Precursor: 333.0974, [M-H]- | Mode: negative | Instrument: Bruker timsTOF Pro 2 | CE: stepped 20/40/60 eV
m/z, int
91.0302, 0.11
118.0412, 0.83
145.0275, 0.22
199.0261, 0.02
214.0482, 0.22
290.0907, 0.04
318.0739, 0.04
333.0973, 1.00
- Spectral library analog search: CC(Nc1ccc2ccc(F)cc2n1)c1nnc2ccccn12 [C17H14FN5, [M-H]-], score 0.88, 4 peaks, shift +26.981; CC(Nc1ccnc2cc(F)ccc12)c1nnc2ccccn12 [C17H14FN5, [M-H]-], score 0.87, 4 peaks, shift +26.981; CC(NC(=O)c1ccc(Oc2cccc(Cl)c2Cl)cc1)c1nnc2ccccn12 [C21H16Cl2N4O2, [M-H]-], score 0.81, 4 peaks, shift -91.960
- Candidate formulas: C16H13F3N4O (+1.6 ppm), C17H18O7 (-1.7 ppm), C13H14F4N4O2 (-1.8 ppm), C13H19F5O2S (+6.2 ppm), C18H16F2O4 (+9.0 ppm); 82 CHNOPSFCl formulas within 10 ppm
- Which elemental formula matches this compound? C16H13F3N4O
- Parent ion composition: C16H12F3N4O-
- What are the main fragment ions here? 318.0739 C15H9F3N4O-, 214.0482 C10H7F3NO-, 145.0275 C7H4F3-, 118.0412 C6H4N3-
- Please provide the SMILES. FC(F)(F)c1cccc(C(C)NC(=O)c2ccc3nncn3c2)c1
